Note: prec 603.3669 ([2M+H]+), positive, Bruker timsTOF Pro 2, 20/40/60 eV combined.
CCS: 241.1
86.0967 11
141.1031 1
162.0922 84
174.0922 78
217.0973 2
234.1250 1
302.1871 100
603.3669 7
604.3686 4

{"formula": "C17H23N3O2", "smiles": "O=C(NCc1ccc(N2CCCC2=O)cc1)NC1CCCC1"}
